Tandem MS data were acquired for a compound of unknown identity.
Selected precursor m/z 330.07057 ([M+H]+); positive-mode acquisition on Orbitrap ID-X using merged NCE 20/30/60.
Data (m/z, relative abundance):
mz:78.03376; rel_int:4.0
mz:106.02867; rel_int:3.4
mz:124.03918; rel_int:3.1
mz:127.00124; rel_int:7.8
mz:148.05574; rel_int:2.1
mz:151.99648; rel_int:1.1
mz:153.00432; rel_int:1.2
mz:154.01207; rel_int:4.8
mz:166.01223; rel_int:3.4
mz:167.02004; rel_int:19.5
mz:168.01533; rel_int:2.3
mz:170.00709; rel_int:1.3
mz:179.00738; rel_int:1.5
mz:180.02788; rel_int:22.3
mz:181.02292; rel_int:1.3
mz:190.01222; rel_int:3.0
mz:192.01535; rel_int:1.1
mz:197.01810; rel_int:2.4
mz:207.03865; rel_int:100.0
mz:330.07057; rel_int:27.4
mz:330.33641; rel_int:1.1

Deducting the [M+H]+ adduct from the precursor gives 330.07057 - 1.0073 = 329.0633 Da.
42 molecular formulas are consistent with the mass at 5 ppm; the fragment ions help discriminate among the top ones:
C16H12FN3O2S -0.4 ppm, 100%
C10H12ClN7O4 -1.9 ppm, 99%
C11H7N9O4 +3.6 ppm, 99%
C13H13F2N3O3S -3.9 ppm, 100%
C9H9F2N9OS +4.3 ppm, 98%
NOTE: C16H12FN3O2S and C13H13F2N3O3S tie on coverage -> reporting C16H12FN3O2S (-0.4 ppm, RDBE 12)
Product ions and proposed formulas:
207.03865 C10H8FN2S+, loss of C6H5NO2
190.01222 C10H5FNS+, loss of C6H8N2O2
180.02788 C9H7FNS+, loss of C7H6N2O2
166.01223 C8H5FNS+, loss of C8H8N2O2
154.01207 C7H5FNS+, loss of C9H8N2O2
124.03918 C6H6NO2+, loss of C10H7FN2S
106.02867 C6H4NO+, loss of C10H9FN2OS
78.03376 C5H4N+, loss of C11H9FN2O2S
Solution: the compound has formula C16H12FN3O2S and SMILES O=C(OC1CN(c2nc3ccc(F)cc3s2)C1)c1cccnc1.
